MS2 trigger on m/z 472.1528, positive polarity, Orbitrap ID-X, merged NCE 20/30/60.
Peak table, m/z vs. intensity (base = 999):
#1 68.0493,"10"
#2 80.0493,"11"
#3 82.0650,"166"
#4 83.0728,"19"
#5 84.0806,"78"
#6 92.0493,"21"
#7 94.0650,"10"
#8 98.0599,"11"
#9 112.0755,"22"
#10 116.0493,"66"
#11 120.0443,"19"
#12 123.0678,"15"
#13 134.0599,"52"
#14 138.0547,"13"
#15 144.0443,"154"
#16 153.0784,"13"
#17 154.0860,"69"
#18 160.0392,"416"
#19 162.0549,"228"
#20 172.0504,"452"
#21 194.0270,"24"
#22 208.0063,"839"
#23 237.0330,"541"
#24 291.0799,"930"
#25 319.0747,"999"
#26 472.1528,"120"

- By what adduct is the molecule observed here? [M+H]+
- Mass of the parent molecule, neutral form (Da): 471.1464
- Which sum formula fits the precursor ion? C23H26N3O6S+
- Peak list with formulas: 319.0747 C15H15N2O4S+; 291.0799 C14H15N2O3S+; 208.0063 C9H6NO3S+
- The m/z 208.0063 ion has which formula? C9H6NO3S+
- What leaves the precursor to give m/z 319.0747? C8H11NO2
- Diagnostic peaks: 84.0806 = tetrahydropyridinium (piperidine type)
- Based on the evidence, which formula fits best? C23H25N3O6S
- Unsaturation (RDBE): 13
- What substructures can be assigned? amide, methoxy, sulfonamide, benzene ring, pyridine, piperidine
- In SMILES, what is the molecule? COc1ccc(NC(=O)C2CCN(S(=O)(=O)c3ccc4[nH]c(=O)ccc4c3)CC2)c(OC)c1
